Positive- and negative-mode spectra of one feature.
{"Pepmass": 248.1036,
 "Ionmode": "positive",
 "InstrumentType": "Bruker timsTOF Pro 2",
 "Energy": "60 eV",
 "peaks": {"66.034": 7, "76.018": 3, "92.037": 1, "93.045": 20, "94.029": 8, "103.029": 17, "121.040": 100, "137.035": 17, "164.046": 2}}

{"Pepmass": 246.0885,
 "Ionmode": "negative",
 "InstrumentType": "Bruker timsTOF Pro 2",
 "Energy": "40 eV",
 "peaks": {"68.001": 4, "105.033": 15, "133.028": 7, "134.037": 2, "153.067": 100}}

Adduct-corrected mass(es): 247.0963 from 248.1036 as [M+H]+, 247.0958 from 246.0885 as [M-H]-.
1. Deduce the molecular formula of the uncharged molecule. C12H13N3O3
2. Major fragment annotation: from the [M-H]- precursor, 153.067 C7H9N2O2-; 68.001 C2N2O-
3. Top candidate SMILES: Oc1cncc(-c2noc(C3CCCCO3)n2)c1
